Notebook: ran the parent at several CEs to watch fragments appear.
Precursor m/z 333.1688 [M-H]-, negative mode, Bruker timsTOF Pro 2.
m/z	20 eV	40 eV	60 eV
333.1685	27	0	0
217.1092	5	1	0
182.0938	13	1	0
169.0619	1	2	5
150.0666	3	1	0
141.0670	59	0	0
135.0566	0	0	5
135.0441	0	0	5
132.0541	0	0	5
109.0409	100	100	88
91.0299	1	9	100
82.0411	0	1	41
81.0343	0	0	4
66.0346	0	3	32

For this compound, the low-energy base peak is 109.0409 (C5H5N2O-) and the high-energy base peak is 91.0299 (C5H3N2-).
FORMULA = C15H22N6O3
SMILES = COC1CC(c2nc(C)no2)N(C(=O)Nc2ccnn2C(C)C)C1
